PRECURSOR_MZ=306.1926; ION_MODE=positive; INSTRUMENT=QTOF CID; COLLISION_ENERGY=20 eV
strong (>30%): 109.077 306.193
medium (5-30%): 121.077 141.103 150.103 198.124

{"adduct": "[M+H]+", "candidate_formulas": "C15H23N5O2 (+0.5 ppm), C15H31NOS2 (+2.0 ppm), C14H27NO6 (+4.9 ppm), C13H22F3N5 (+8.5 ppm); 10 CHNOPSFCl formulas within 10 ppm", "formula": "C15H23N5O2", "smiles": "Cn1cnc2c1CCN(CC(=O)NC1CCCCNC1=O)C2"}
